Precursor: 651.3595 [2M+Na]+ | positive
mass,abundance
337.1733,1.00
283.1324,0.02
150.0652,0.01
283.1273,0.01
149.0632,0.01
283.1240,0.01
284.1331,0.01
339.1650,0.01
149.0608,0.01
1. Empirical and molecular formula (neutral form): C16H22N6O
2. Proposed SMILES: CN(C)c1ccc2nnc(CNC(=O)C3(C)CC=CCC3)n2n1
3. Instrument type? Bruker timsTOF Pro 2
4. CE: 60 eV
5. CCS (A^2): 261.9
